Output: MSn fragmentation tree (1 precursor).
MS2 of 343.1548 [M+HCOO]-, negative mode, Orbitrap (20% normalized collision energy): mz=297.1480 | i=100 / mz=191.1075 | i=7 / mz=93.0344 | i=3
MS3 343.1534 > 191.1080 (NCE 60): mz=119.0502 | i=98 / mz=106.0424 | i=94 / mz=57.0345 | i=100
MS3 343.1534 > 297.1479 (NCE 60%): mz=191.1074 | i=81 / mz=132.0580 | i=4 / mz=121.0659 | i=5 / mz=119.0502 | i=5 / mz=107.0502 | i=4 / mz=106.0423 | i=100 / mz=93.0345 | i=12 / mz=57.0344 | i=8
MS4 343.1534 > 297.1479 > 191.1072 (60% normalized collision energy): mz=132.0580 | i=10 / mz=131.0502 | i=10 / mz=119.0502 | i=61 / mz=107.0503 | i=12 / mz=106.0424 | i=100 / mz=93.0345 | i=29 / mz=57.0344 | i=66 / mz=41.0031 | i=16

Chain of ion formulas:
C20H23O5- -(C8H8O3)-> C12H15O2-
C20H23O5- -(CH2O2)-> C19H21O3- -(C7H6O)-> C12H15O2-
1. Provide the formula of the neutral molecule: C19H22O3
2. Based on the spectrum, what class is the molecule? Linear diarylheptanoids
3. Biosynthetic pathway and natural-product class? Shikimates and Phenylpropanoids; Diarylheptanoids
4. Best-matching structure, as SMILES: c1cc(CCC(=O)CCCCc2ccc(O)cc2)ccc1O
5. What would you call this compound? Acerogenin G
6. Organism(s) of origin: Parthenocissus tricuspidata, Curcuma kwangsiensis and others
